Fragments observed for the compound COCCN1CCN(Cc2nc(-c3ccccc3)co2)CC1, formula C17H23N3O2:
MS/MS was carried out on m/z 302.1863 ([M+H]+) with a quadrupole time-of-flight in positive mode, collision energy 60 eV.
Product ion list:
Short: m/z 68.0501 [C4H6N+] 112.0999 [C6H12N2+] 142.1107 [C7H14N2O+]
Medium: m/z 70.0656 [C4H8N+] 77.0391 [C6H5+] 82.0656 [C5H8N+] 83.0615 [C4H7N2+] 105.0341 114.0918 [C6H12NO+]
Tall: m/z 97.0765 [C5H9N2+] 98.0842 [C5H10N2+] 103.0547
Ion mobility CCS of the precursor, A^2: 175.7
